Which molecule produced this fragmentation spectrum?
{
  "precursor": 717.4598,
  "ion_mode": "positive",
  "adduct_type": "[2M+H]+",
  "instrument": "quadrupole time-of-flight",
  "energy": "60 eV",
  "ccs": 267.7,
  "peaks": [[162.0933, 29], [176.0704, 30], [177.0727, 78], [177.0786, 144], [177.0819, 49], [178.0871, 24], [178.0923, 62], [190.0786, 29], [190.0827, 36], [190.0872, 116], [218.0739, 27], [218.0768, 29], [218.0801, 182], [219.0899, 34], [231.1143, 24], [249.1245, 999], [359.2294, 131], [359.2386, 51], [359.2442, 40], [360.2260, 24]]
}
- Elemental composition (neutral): C21H30N2O3
- Elucidated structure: CN(C(=O)COc1ccc(N2CCCC2=O)cc1)C1CCCCCCC1
